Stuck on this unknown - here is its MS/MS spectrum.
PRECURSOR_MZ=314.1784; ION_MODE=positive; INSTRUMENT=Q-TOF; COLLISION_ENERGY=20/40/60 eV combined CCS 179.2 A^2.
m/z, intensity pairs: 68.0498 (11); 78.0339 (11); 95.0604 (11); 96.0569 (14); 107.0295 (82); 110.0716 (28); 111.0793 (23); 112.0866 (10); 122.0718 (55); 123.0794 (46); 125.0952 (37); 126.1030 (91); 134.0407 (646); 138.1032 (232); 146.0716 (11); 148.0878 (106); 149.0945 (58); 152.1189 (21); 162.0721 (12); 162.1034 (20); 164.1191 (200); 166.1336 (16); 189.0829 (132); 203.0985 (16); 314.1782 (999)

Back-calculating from [M+H]+, 314.1784 - 1.0073 yields a neutral mass of 313.1711 Da.
With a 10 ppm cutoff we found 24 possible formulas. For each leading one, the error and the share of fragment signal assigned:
C14H21F2N5O -0.9 ppm, 88%
C17H20FN5 +2.7 ppm, 95%
C16H25ClFN3 -3.1 ppm, 52%
C14H24FN5S -8.1 ppm, 87%
C12H23N7OS +8.4 ppm, 49%
Taking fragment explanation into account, C17H20FN5 ranks highest (+2.7 ppm; RDBE 10).
Annotated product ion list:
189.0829 C11H10FN2+, loss of C6H11N3
164.1191 C9H14N3+, loss of C8H7FN2
148.0878 C8H10N3+, loss of C9H11FN2
138.1032 C7H12N3+, loss of C10H9FN2
134.0407 C8H5FN+, loss of C9H16N4
Q: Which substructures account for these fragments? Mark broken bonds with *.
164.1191 *C1CCc2nc(C(C)C)nn2C1
134.0407 *Cc1ccc(C#N)cc1F
This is 3-fluoro-4-({[2-(propan-2-yl)-5H,6H,7H,8H-[1,2,4]triazolo[1,5-a]pyridin-6-yl]amino}methyl)benzonitrile (C17H20FN5): CC(C)c1nc2n(n1)CC(NCc1ccc(C#N)cc1F)CC2
